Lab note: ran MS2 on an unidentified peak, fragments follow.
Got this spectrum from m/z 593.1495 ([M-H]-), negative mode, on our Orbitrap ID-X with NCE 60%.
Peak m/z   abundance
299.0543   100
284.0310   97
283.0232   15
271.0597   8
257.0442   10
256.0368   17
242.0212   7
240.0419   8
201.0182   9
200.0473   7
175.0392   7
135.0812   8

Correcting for [M-H]-, the parent compound comes out at 593.1495 + 1.0073 = 594.1568 Da.
Formula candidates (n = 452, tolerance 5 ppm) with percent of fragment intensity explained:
C26H33F3O8S2 -0.2 ppm, 100%
C24H30N6O8S2 +0.2 ppm, 100%
C27H30O15 -2.9 ppm, 100%
Fragment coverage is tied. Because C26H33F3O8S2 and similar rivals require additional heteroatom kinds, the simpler C27H30O15 is chosen (-2.9 ppm; RDBE 13).
Here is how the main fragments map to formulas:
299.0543 C16H11O6-, loss of C11H18O9
284.0310 C15H8O6-, loss of C12H21O9
283.0232 C15H7O6-, loss of C12H22O9
257.0442 C14H9O5-, loss of C13H20O10
256.0368 C14H8O5-, loss of C13H21O10
240.0419 C14H8O4-, loss of C13H21O11
201.0182 C11H5O4-, loss of C16H24O11
Portions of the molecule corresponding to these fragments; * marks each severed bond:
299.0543 *Oc1cc(OC)cc2oc(=O)cc(-c3ccc(O)c(O)c3)c12
284.0310 *Oc1cc(O*)c2c(-c3ccc(O)c(O)c3)cc(=O)oc2c1
283.0232 *Oc1cc(O*)c2c(-c3ccc(O)c(O)c3)cc(=O)oc2c1
Which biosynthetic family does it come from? Shikimates and Phenylpropanoids > Coumarins
Known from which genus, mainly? Hintonia
Hence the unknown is COc1cc(OC2OC(COC3OCC(O)(CO)C3O)C(O)C(O)C2O)c2c(-c3ccc(O)c(O)c3)cc(=O)oc2c1, corresponding to C27H30O15.
